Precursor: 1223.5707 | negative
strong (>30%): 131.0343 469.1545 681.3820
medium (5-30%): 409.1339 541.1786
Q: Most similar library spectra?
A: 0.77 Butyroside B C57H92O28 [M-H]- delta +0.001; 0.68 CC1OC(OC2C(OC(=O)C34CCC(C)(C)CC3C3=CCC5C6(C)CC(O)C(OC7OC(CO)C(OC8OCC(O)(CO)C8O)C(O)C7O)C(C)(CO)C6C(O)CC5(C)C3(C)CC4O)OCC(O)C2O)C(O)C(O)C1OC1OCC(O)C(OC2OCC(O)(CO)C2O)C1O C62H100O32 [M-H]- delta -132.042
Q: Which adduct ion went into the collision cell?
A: [M-H]-
Q: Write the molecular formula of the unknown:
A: C57H92O28
Q: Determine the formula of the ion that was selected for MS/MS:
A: C57H91O28-
Q: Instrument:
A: Orbitrap ID-X
Q: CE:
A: NCE 20/30/60 merged
